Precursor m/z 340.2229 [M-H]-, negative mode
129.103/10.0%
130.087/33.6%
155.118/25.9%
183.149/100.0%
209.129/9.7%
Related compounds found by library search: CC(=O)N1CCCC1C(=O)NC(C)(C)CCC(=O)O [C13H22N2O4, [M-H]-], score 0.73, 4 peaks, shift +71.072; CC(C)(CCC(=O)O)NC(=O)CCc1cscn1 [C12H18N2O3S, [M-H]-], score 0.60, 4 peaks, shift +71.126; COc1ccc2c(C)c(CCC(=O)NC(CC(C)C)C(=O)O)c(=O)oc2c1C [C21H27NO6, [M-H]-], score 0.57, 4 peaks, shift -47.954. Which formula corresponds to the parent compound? C17H31N3O4. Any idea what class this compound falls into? Amino acids, peptides, and analogues. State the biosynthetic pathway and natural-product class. Amino acids and Peptides; Small peptides. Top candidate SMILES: CCC(C)C(N)C(=O)N1CCCC1C(=O)NC(C(=O)O)C(C)CC. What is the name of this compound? diprotin A. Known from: Bacillus cereus. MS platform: Orbitrap ID-X. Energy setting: NCE 45%.
